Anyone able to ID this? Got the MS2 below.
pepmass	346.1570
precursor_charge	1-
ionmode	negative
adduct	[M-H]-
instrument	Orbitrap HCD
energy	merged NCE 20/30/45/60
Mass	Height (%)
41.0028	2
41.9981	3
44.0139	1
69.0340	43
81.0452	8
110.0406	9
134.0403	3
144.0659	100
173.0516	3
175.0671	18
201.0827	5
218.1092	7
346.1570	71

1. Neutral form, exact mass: 347.1645
2. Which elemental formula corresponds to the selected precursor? C18H21FN3O3-
3. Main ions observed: 175.0671 C10H8FN2-, 144.0659 C6H10NO3-, 69.0340 C4H5O-
4. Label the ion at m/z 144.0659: C6H10NO3-
5. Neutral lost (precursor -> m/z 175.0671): C8H13NO3
6. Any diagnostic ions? 41.9981 = cyanate
7. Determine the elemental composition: C18H22FN3O3
8. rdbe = 9
9. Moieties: amide; alcohol; benzene ring; pyrazole; aryl fluoride
10. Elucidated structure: Cc1c(C(C)NC(=O)C2(O)CCOCC2)cnn1-c1ccc(F)cc1
